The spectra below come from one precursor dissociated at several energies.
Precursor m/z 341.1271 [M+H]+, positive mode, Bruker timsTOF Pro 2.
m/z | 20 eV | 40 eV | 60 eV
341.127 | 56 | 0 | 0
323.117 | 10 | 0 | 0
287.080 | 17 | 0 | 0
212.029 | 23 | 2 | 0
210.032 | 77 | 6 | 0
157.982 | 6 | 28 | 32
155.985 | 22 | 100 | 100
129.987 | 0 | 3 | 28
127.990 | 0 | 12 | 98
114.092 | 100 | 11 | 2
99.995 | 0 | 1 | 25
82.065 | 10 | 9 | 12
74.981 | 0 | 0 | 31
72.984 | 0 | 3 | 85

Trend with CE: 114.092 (C6H12NO+) dominant early, 155.985 (C6H3ClNO2+) dominant late.
Q: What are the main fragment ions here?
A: 287.080 C12H16ClN2O4+, 210.032 C10H9ClNO2+, 155.985 C6H3ClNO2+, 127.990 C5H3ClNO+, 114.092 C6H12NO+, 99.995 C4H3ClN+, 82.065 C5H8N+
Q: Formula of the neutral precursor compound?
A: C16H21ClN2O4
Q: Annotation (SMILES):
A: COC1CC(CO)N(C(=O)c2cnc(OCC3CC3)c(Cl)c2)C1
